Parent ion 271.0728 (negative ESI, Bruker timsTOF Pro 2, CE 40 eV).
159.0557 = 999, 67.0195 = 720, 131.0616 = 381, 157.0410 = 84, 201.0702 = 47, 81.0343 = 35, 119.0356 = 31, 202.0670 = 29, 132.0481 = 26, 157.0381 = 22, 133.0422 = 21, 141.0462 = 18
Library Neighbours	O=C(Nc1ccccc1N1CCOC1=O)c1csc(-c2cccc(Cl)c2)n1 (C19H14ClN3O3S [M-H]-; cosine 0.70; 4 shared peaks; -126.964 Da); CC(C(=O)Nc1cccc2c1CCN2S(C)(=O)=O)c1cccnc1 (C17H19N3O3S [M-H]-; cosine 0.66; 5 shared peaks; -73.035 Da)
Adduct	[M-H]-
Formula	C14H12N2O4
Fragments	201.0702 C11H9N2O2-, 67.0195 C4H3O-
Rdbe	10
Groups	amide, carbamate, benzene ring, furan
Name	N-[3-(2-oxo-1,3-oxazolidin-3-yl)phenyl]furan-2-carboxamide
Smiles	O=C(Nc1cccc(N2CCOC2=O)c1)c1ccco1
